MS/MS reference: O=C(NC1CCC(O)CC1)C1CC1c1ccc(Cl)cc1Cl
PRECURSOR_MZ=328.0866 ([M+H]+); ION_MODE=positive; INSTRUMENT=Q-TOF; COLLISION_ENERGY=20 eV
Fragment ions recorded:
peaks = [(81.0700, 12, "C6H9+"), (98.0969, 12, "C6H12N+"), (212.9870, 7, "C10H7Cl2O+"), (230.0141, 82, "C10H10Cl2NO+"), (310.0774, 7, "C16H18Cl2NO+"), (328.0873, 100, "C16H20Cl2NO2+")]
